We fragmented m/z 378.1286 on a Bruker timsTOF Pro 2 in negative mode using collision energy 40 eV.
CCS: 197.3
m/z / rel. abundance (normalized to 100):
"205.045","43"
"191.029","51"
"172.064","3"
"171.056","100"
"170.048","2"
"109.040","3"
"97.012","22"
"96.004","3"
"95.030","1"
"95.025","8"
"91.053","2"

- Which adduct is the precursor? [M-H]-
- Mass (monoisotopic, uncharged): 379.1354
- Fragment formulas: 205.045 C10H9N2OS-; 191.029 C9H7N2OS-
- Molecular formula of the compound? C21H21N3O2S
- Sum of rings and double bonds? 13
- Output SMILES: O=C(COc1ncnc2sc3c(c12)CCC3)NC1CCCc2ccccc21
